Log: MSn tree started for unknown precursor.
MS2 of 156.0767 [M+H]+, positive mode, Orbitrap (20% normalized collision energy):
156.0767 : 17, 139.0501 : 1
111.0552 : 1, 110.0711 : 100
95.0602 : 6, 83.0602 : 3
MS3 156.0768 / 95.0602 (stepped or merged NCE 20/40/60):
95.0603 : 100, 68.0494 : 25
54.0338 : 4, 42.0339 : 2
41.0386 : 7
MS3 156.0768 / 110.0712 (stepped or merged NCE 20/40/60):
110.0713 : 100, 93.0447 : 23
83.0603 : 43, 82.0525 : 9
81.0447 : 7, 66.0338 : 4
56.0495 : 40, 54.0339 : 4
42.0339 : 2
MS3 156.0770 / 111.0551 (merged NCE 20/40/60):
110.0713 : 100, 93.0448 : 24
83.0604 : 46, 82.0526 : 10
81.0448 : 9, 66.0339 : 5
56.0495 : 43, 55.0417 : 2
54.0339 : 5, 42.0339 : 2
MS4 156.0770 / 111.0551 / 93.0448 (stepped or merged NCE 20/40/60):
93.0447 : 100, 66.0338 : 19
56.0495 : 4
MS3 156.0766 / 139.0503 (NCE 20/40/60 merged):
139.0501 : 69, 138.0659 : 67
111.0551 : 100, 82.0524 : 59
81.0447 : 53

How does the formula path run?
C6H10N3O2+, minus CH3NO2 gives C5H7N2+
C6H10N3O2+, minus CH2O2 gives C5H8N3+
C6H10N3O2+, minus CH3NO gives C5H7N2O+, minus H2O gives C5H5N2+
C6H10N3O2+, minus H3N gives C6H7N2O2+
State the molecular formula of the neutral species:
C6H9N3O2
What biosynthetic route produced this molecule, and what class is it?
Amino acids and Peptides / Small peptides / Aminoacids
Which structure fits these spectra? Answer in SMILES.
NC(Cc1cnc[nH]1)C(=O)O
Any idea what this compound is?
L-histidine
